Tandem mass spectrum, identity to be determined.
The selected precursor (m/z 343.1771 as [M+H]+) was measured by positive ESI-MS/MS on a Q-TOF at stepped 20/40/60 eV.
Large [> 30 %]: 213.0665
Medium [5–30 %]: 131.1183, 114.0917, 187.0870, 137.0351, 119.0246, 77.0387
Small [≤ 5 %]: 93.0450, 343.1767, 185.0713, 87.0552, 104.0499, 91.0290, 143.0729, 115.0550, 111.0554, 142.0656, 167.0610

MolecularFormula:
C18H22N4O3
Annotated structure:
CC(C)C(=O)NCCNC(=O)Nc1ccnc(Oc2ccccc2)c1
Molecule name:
2-methyl-N-(2-{[(2-phenoxypyridin-4-yl)carbamoyl]amino}ethyl)propanamide
